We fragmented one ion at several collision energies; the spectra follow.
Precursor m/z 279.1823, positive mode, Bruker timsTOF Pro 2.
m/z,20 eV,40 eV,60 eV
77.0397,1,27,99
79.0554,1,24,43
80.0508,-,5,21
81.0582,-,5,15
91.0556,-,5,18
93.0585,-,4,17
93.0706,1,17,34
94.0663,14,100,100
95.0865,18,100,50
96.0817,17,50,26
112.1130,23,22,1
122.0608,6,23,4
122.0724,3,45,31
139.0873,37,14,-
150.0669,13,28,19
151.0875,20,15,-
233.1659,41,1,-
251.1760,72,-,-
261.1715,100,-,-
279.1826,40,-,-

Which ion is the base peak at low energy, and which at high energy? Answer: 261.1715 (C14H21N4O+) and 94.0663 (C6H8N+), respectively.
ADDUCT: [M+H]+
FRAGMENTS: 261.1715 C14H21N4O+; 150.0669 C7H8N3O+; 122.0724 C6H8N3+; 122.0608 C7H8NO+; 112.1130 C7H14N+; 96.0817 C6H10N+; 95.0865 C7H11+; 94.0663 C6H8N+
FORMULA: C14H22N4O2
SMILES: O=C(NCC1CCCCC1O)C1CCc2[nH]nnc2C1
NAME: N-[(2-hydroxycyclohexyl)methyl]-4,5,6,7-tetrahydro-1H-1,2,3-benzotriazole-5-carboxamide
